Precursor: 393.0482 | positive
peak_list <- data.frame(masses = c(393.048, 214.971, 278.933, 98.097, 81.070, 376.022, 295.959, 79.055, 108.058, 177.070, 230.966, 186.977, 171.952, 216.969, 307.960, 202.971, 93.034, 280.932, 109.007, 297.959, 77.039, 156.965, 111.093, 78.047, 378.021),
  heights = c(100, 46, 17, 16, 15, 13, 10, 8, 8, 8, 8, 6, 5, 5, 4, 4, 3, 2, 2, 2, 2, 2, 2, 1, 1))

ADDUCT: [M+H]+
NEUTRAL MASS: 392.0405
FORMULA: C14H21BrN2O4S
PRECURSOR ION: C14H22BrN2O4S+
FRAGMENTS: 376.022 C14H19BrNO4S+; 295.959 C8H11BrNO4S+; 278.933 C8H8BrO4S+; 214.971 C8H8BrO2+; 108.058 C7H8O+; 98.097 C6H12N+; 81.070 C6H9+; 79.055 C6H7+
NEUTRAL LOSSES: H3N (ammonia) to 376.022
SMILES: COc1cc(Br)c(S(=O)(=O)NC2CCCC2CN)cc1OC
INSTRUMENT: Bruker timsTOF Pro 2
COLLISION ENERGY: stepped 20/40/60 eV
CCS: 182.6
